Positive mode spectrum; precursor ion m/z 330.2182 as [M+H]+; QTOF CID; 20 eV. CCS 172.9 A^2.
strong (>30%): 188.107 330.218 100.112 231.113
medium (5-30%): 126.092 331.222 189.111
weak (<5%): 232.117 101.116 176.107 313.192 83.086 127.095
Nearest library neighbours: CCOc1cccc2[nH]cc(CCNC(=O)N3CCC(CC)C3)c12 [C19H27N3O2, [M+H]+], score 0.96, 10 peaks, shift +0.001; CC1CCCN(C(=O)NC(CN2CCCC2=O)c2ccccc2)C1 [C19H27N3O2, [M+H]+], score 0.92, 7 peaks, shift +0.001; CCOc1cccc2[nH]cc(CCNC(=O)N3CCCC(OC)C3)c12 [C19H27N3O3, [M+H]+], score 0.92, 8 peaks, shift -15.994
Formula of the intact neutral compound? C19H27N3O2
Precursor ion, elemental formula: C19H28N3O2+
The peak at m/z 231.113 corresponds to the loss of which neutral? C6H13N
Which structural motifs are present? urea; benzene ring; indole; piperidine
Identify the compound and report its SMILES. CCOc1cccc2[nH]cc(CCNC(=O)N3CCCC(C)C3)c12
